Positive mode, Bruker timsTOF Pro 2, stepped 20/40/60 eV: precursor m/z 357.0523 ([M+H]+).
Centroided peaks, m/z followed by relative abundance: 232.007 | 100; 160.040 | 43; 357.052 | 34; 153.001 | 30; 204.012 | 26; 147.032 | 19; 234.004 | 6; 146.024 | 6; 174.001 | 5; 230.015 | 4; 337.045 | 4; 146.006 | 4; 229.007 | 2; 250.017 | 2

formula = C15H11F3N2O3S
groups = amide; benzene ring; thiazole; trifluoromethyl
smiles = c1c(-c2nc(C(=O)NC3CC3C(F)(F)F)cs2)ccc2c1OCO2
